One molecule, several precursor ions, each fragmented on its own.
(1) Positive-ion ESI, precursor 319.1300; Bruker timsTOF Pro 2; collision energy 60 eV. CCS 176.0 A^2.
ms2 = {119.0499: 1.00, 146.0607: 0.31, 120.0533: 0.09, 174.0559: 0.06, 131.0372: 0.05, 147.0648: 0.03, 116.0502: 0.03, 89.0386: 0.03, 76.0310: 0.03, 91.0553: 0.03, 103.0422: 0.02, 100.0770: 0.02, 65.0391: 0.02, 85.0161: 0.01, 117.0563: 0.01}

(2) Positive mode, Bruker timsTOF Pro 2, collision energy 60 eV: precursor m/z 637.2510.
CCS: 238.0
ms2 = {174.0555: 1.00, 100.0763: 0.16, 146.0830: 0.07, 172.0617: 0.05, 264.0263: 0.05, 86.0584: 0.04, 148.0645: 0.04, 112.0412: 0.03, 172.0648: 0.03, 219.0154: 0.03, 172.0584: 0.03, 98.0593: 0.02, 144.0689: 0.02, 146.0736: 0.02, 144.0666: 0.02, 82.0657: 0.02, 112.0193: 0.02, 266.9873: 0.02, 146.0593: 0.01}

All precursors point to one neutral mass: 318.1227 from 319.1300 as [M+H]+; 318.1219 from 637.2510 as [2M+H]+.
1. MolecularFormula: C16H18N2O5
2. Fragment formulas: from the [M+H]+ precursor, 174.0559 C10H8NO2+; 146.0607 C9H8NO+; 131.0372 C8H5NO+; 116.0502 C8H6N+
3. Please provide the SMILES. COc1ccc2[nH]c(C(=O)N3CCC(OC)(C(=O)O)C3)cc2c1
